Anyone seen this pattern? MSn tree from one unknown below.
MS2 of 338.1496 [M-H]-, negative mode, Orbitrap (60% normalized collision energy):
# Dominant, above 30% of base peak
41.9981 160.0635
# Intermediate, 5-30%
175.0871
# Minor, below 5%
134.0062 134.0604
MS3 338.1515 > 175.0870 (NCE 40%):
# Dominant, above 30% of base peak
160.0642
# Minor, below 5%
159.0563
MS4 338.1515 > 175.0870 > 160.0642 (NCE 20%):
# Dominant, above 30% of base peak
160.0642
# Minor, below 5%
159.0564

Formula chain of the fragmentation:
C19H20N3O3- -(C9H9NO2)-> C10H11N2O- -(CH3)-> C9H8N2O-
Give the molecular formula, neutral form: C19H21N3O3. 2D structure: CN1C(=O)CCc2cc(NC(=O)NCC(O)c3ccccc3)ccc21.
